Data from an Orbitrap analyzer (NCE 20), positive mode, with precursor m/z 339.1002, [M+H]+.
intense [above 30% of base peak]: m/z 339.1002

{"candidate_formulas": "C18H15ClN4O (-1.5 ppm), C9H17F3N2O8 (-2.3 ppm), C17H19ClO5 (+2.4 ppm); 48 CHNOPSFCl formulas within 5 ppm", "formula": "C18H15ClN4O"}
